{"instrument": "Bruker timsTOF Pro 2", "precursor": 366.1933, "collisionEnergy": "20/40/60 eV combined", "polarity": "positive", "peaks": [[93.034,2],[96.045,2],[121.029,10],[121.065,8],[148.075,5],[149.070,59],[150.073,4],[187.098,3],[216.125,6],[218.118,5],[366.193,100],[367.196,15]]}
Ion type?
[M+H]+
Any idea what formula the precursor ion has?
C20H24N5O2+
Give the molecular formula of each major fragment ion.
216.125 C11H14N5+; 121.065 C8H9O+; 121.029 C7H5O2+
Anyone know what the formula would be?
C20H23N5O2
Which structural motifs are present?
amide, aniline nitrogen, benzene ring, pyrrolidine, imidazole
Compound:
1-(3-ethoxybenzoyl)-N-{2-methylimidazo[1,2-b]pyridazin-6-yl}pyrrolidin-3-amine
Canonical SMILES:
CCOc1cccc(C(=O)N2CCC(Nc3ccc4nc(C)cn4n3)C2)c1
